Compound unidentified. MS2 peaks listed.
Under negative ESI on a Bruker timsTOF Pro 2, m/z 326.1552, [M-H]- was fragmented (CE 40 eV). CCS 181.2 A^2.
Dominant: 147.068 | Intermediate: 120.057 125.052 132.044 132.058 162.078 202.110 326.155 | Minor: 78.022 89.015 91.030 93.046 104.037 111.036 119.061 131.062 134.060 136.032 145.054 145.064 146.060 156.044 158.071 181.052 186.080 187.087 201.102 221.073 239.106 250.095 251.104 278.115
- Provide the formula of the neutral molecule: C16H18FN7
- Functional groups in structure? aniline nitrogen; pyridine; pyrrolidine; aryl fluoride
- Proposed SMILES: C(C)c1nnc2ccc(NC3CCN(c4ncccc4F)C3)nn12
